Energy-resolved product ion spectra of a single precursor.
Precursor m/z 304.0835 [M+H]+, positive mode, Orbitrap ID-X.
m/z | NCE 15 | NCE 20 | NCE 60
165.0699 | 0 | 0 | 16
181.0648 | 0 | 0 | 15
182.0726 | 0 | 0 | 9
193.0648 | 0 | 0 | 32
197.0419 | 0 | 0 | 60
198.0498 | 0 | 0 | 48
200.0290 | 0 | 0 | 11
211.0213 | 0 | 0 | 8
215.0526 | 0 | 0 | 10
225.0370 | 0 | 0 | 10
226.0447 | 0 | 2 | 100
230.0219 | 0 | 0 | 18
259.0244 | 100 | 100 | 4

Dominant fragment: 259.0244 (C14H11OS2+) at low energy, 226.0447 (C14H10OS+) at high energy.
Q: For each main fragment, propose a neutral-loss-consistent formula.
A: 259.0244 C14H11OS2+; 230.0219 C13H10S2+; 226.0447 C14H10OS+; 225.0370 C14H9OS+; 215.0526 C13H11OS+; 200.0290 C12H8OS+; 198.0498 C13H10S+; 197.0419 C13H9S+
Q: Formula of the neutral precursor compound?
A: C16H17NOS2
Q: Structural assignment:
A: c12ccccc1C(=O)c1c(C)sc(CN(C)C)c1SC2
